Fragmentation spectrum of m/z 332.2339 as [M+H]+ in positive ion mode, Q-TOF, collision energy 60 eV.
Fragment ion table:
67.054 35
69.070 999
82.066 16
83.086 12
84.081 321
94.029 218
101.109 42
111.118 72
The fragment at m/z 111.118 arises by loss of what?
C11H15N3O2
Assigned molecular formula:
C19H29N3O2
Translate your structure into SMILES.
CC(C)(C(=O)N1CCC(NC(=O)c2ccc[nH]2)CC1)C1CCCC1
